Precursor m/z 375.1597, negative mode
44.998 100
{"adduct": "[M+HCOO]-", "candidate_formulas": "C15H26N2O4S (+0.5 ppm), C15H23F5O2 (-1.0 ppm), C18H23ClN4 (+1.1 ppm), C20H23FO3 (-4.9 ppm); 23 CHNOPSFCl formulas within 5 ppm", "formula": "C15H26N2O4S", "smiles": "COC1(CNC(=O)C2CC=CCC2)CCN(S(C)(=O)=O)CC1", "instrument": "Orbitrap ID-X", "collision_energy": "20% (normalized)"}
